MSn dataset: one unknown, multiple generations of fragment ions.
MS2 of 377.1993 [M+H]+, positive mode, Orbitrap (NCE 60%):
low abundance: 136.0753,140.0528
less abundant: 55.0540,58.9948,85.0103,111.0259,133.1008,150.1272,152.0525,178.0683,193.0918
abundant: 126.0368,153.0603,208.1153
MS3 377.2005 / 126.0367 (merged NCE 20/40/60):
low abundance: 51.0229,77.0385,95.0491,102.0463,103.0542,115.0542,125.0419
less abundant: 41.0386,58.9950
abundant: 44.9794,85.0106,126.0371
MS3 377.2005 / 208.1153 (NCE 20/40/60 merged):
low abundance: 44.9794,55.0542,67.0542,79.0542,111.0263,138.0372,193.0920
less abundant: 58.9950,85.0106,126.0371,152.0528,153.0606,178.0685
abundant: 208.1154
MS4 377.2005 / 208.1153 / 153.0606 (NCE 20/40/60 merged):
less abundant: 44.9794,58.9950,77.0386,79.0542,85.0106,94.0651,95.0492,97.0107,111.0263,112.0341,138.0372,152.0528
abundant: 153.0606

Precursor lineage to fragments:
C19H29N4O2S+, minus C13H21N3O2 gives C6H8NS+
C19H29N4O2S+, minus C7H11N3O2 gives C12H18NS+, minus C4H7 gives C8H11NS+
formula: C19H28N4O2S
name: 4-{1-[(5,5,7,7-tetramethyl-4,5,6,7-tetrahydro-1,3-benzothiazol-2-yl)methyl]-1H-1,2,3-triazol-4-yl}oxan-4-ol
smiles: CC1(C)Cc2nc(Cn3cc(C4(O)CCOCC4)nn3)sc2C(C)(C)C1
